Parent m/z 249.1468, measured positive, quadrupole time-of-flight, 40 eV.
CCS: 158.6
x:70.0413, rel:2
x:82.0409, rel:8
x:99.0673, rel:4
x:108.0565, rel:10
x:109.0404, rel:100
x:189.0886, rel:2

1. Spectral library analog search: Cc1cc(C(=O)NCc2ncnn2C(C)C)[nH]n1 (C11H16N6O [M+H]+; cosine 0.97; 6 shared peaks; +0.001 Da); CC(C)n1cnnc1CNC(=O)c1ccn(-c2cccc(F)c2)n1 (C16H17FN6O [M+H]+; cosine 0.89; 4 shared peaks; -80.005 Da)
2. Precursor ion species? [M+H]+
3. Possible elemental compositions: C9H21N4O2P (-2.8 ppm), C11H16N6O (+3.9 ppm), C15H20O3 (-6.9 ppm), C6H16F4N6 (+9.1 ppm); 12 CHNOPSFCl formulas within 10 ppm
4. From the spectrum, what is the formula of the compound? C11H16N6O
5. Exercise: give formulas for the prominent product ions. 109.0404 C5H5N2O+, 108.0565 C5H6N3+, 82.0409 C3H4N3+
6. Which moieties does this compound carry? amide, pyrazole
7. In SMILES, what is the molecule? Cc1cc(C(=O)NCc2nncn2C(C)C)[nH]n1
8. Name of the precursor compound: 3-methyl-N-{[4-(propan-2-yl)-4H-1,2,4-triazol-3-yl]methyl}-1H-pyrazole-5-carboxamide
